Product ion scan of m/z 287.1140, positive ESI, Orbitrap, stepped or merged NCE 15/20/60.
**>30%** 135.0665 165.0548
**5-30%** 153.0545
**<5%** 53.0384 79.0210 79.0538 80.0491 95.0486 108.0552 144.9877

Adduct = [M+H]+
Neutral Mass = 286.1066
Precursor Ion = C14H15N4O3+
Fragments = 165.0548 C9H9O3+; 153.0545 C8H9O3+; 135.0665 C6H7N4+; 108.0552 C5H6N3+; 95.0486 C6H7O+
Formula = C14H14N4O3
Rdbe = 10
Groups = methoxy, aniline nitrogen, nitrile, benzene ring, pyrazole
Smiles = COc1cc2c(cc1CNc1n[nH]c(C)c1C#N)OCO2
